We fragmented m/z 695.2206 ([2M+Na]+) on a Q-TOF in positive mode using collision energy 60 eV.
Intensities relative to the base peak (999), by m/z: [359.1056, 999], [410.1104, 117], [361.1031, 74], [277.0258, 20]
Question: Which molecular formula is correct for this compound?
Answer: C16H18ClFN4O
Question: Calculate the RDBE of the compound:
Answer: 9
